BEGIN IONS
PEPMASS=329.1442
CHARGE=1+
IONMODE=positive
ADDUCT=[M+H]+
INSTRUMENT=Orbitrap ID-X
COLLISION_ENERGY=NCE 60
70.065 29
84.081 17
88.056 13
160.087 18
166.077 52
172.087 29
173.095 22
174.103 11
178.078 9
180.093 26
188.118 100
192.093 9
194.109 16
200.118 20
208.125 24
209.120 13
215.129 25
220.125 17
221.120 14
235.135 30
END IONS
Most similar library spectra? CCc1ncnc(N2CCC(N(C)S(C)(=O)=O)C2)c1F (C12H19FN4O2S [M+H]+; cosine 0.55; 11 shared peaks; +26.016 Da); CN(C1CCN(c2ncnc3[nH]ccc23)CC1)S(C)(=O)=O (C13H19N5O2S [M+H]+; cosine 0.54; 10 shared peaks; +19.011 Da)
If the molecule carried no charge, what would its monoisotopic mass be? 328.1369
Formula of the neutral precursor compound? C14H21FN4O2S
Connectivity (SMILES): CN(C1CCN(c2ncnc(C3CC3)c2F)CC1)S(C)(=O)=O
